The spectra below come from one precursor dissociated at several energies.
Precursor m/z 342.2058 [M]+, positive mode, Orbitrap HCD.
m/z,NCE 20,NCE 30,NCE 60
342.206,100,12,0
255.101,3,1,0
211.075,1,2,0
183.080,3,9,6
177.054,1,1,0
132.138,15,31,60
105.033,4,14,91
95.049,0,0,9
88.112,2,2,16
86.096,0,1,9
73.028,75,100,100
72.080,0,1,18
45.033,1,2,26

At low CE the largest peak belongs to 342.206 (C21H28NO3+); by high CE, 73.028 (C3H5O2+) is largest.
{"fragments": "132.138 C7H18NO+; 105.033 C7H5O+; 88.112 C5H14N+; 73.028 C3H5O2+; 72.080 C4H10N+; 45.033 C2H5O+", "formula": "C21H28NO3+", "smiles": "CC[N+](C)(CC)CCOC(=O)C(O)(c1ccccc1)c1ccccc1", "name": "Methylbenactyzium"}
